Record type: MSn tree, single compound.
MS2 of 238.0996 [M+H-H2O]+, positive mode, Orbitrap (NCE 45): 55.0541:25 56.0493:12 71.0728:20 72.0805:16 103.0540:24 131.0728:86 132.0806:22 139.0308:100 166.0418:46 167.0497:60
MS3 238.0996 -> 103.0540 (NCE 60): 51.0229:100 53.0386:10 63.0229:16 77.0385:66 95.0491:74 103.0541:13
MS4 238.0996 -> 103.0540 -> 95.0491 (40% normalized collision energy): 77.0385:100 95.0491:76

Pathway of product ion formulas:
C13H17ClNO+ -(C5H10ClNO)-> C8H7+
Q: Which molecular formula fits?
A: C13H18ClNO2
Q: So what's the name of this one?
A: hydroxybupropion
Q: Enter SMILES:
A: CC(NC(C)(C)CO)C(=O)c1cccc(Cl)c1
